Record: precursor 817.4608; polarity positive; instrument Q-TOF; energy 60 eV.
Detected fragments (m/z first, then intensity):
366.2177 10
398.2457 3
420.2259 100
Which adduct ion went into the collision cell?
[2M+Na]+
Monoisotopic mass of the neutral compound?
397.2365
PRECURSOR_FORMULA:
C46H62N6NaO6+
Annotated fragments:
420.2259 C23H31N3NaO3+, 366.2177 C22H28N3O2+
m/z 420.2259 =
C23H31N3NaO3+
MolecularFormula:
C23H31N3O3
Sum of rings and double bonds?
10
Functional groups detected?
amide; methoxy; carbamate; benzene ring; indole; piperidine
In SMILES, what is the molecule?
CCc1cccc2c(C3CCN(C(=O)C4CCCN(C(=O)OC)C4)CC3)c[nH]c12
